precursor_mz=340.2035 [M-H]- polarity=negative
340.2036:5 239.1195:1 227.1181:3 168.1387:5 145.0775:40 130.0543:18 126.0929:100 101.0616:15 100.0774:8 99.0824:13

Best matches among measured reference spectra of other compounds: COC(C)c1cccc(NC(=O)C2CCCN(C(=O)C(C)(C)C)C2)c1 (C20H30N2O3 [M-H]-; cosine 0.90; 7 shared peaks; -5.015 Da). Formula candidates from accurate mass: C20H27N3O2 (+1.3 ppm), C18H32NO3P (-3.5 ppm), C14H32ClN3O4 (+7.7 ppm); 28 CHNOPSFCl formulas within 10 ppm. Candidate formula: C20H27N3O2. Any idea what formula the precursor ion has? C20H26N3O2-. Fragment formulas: 145.0775 C9H9N2-; 130.0543 C8H6N2-; 126.0929 C7H12NO-. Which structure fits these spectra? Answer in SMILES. Cn1ccc2ccc(NC(=O)C3CCCN(C(=O)C(C)(C)C)C3)cc21. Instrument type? Bruker timsTOF Pro 2. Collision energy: 40 eV. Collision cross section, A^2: 194.9.
